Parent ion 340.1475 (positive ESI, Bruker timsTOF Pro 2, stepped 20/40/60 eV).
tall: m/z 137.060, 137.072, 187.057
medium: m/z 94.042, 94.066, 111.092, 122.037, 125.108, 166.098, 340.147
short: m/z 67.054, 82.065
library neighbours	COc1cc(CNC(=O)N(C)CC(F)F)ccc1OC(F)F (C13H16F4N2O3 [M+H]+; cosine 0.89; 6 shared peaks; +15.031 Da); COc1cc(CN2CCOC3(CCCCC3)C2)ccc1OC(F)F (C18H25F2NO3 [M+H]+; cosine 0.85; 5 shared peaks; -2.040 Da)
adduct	[M+H]+
neutral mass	339.1394
candidate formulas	C16H19F2N3O3 (+2.3 ppm), C21H22ClNO (+3.6 ppm), C14H16F3N7 (-5.0 ppm), C9H22FN9S2 (-6.3 ppm), C18H26ClNOS (-6.3 ppm); 48 CHNOPSFCl formulas within 10 ppm
formula	C16H19F2N3O3
fragments	187.057 C9H9F2O2+; 125.108 C7H13N2+; 111.092 C6H11N2+; 94.066 C6H8N+
smiles	C(=O)(NCc1ccc(OC(F)F)c(OC)c1)N1CCC(C#N)CC1
name	4-cyano-N-{[4-(difluoromethoxy)-3-methoxyphenyl]methyl}piperidine-1-carboxamide
